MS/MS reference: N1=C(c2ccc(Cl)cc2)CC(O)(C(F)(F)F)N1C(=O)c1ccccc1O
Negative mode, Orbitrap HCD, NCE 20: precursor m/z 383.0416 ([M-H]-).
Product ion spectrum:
137.023 100
245.008 93
383.039 60
193.016 31
295.026 14
365.029 12
263.018 11
313.036 8
